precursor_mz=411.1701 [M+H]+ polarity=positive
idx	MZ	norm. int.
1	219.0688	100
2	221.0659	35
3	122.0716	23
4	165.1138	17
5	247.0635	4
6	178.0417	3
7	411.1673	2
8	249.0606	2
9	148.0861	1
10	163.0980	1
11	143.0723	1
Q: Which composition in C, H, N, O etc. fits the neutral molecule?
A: C21H23ClN6O
Q: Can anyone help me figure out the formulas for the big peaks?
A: 247.0635 C13H12ClN2O+; 219.0688 C12H12ClN2+; 165.1138 C8H13N4+; 122.0716 C6H8N3+
Q: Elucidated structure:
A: c1(Cl)ccc(-n2nc(C)c(CC(=O)N3CCN(c4ncccn4)CC3)c2C)cc1
Q: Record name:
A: 2-[1-(4-chlorophenyl)-3,5-dimethyl-1H-pyrazol-4-yl]-1-[4-(pyrimidin-2-yl)piperazin-1-yl]ethan-1-one
Q: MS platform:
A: Bruker timsTOF Pro 2
Q: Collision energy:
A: 40 eV
Q: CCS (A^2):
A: 210.4
